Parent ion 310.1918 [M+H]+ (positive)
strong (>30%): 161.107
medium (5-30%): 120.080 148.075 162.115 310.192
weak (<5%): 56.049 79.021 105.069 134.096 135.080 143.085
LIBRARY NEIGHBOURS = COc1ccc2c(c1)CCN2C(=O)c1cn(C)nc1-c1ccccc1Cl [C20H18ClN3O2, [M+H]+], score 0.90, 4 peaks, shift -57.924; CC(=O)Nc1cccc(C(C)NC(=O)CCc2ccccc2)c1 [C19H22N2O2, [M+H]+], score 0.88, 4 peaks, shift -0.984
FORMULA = C19H23N3O
SMILES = COc1ccc(C(C)=NN2CCN(c3ccccc3)CC2)cc1
NAME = N-(1-(4-METHOXYPHENYL)ETHYLIDENE)-4-PHENYL-1-PIPERAZINAMINE
INSTRUMENT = Orbitrap ID-X
COLLISION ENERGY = 20% (normalized)
